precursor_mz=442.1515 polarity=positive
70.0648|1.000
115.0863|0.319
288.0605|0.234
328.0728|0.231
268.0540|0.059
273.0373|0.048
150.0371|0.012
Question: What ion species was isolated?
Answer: [M+H]+
Question: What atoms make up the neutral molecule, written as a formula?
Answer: C19H22F3N5O2S
Question: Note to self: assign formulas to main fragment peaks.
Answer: 328.0728 C14H13F3N3OS+, 288.0605 C14H11FN3OS+, 268.0540 C14H10N3OS+, 115.0863 C5H11N2O+, 70.0648 C4H8N+
Question: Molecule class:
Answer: Amino acids, peptides, and analogues
Question: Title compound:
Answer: alpelisib
Question: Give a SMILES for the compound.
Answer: O=C(Nc1nc(C)c(-c2ccnc(C(C)(C)C(F)(F)F)c2)s1)N1CCCC1C(N)=O
Question: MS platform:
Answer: Orbitrap ID-X
Question: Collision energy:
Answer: NCE 60%
